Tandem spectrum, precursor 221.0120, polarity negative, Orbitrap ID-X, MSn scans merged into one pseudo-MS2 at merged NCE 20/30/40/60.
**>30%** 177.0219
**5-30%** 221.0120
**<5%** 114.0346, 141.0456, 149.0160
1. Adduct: [M-H]-
2. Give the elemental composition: C10H7ClN2O2
3. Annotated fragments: 177.0219 C9H6ClN2-
4. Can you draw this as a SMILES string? O=C(O)c1cn[nH]c1-c1cccc(Cl)c1
